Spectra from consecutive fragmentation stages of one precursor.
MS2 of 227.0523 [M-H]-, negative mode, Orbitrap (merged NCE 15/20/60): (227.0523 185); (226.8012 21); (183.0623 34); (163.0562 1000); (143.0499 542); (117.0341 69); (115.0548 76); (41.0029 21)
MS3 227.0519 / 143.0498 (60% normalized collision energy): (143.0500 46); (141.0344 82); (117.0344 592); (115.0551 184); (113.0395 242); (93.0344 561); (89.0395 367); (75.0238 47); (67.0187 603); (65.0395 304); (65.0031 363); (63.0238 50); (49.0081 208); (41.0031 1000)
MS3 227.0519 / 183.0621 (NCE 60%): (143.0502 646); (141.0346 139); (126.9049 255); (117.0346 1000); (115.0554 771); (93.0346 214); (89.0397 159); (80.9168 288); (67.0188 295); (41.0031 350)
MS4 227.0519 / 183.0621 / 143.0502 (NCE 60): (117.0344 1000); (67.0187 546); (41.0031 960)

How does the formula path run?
C11H9F2O3-, minus CH2F2O2 gives C10H7O-
C11H9F2O3-, minus CO2 gives C10H9F2O-, minus F2H2 gives C10H7O-
What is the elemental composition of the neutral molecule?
C11H10F2O3
Q: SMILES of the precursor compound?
O=C(O)C1Cc2ccccc2OC1C(F)F
